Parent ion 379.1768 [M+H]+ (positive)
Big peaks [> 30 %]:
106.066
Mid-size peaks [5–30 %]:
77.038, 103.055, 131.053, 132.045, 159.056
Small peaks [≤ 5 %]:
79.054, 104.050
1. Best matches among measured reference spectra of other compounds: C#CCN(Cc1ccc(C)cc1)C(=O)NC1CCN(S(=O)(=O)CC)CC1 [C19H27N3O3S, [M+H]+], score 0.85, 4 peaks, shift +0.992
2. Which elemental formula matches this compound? C21H22N4O3
3. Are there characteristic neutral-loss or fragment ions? 77.038 = phenyl
4. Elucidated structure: N(C(=O)Cc1n[nH]c(=O)c2ccccc12)c1ccc(CN2CCOCC2)cc1
5. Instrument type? Bruker timsTOF Pro 2
6. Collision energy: 60 eV
7. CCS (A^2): 179.0
